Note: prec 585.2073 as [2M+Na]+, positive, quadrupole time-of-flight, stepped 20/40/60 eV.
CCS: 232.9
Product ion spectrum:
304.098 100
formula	C14H19NO3S
